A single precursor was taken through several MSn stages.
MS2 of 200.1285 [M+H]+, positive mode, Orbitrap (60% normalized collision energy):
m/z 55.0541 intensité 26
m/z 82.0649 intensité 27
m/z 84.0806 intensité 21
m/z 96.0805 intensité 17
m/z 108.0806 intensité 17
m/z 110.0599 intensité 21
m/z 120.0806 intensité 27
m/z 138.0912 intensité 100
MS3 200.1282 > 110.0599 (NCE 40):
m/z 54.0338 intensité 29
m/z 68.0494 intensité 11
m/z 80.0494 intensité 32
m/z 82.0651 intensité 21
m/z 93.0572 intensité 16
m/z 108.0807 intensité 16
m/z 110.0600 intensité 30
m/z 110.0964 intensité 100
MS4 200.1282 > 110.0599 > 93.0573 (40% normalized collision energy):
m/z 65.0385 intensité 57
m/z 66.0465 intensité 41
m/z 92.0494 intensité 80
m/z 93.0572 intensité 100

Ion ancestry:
C10H18NO3+ -(C4H10O2)-> C6H8NO+ -(HO)-> C6H7N+
1. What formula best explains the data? C10H17NO3
2. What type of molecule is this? Organoheterocyclic compounds > Quinuclidines > Quinuclidones
3. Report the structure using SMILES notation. COCC1(CO)C(=O)C2CCN1CC2
4. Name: 2-(Hydroxymethyl)-2-(methoxymethyl)-1-azabicyclo(2.2.2)octan-3-one
